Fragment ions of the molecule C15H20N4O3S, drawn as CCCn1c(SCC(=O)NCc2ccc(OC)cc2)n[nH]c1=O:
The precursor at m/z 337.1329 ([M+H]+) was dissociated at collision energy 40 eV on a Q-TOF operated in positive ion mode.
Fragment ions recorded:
S (> 30 %): 121.0657 [C8H9O+] | M (5–30 %): 130.0076 [C3H4N3OS+], 158.0032 [C4H4N3O2S+] | W (≤ 5 %): 77.0393 [C6H5+], 91.0550 [C7H7+], 200.0492
